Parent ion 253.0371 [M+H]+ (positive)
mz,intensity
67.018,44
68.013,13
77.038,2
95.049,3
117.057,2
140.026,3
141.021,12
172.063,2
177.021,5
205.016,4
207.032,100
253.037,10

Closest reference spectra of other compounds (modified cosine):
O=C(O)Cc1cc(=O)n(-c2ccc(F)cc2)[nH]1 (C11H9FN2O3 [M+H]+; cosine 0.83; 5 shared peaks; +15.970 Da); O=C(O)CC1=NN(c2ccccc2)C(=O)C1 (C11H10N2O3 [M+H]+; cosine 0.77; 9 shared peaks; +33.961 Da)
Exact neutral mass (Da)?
252.0302
Possible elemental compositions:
C11H9ClN2O3 (-1.4 ppm), C6H10Cl2N6O (+2.0 ppm), C8H12O7S (-2.2 ppm); 14 CHNOPSFCl formulas within 5 ppm
Based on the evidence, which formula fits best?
C11H9ClN2O3
Can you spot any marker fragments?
77.038 = phenyl
Proposed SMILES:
O=C(O)CC1=NN(c2cccc(Cl)c2)C(=O)C1
Instrument:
Orbitrap ID-X, MSn scans merged into one pseudo-MS2
Energy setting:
stepped or merged NCE 20/30/40/60
